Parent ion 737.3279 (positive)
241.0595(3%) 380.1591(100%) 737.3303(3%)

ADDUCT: [2M+Na]+
FORMULA: C19H23N3O4
SMILES: COc1ccc(-n2ccc(C(=O)N3CCCCC3CCC(=O)O)n2)cc1
INSTRUMENT: Bruker timsTOF Pro 2
COLLISION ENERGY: 20/40/60 eV combined
CCS: 263.2
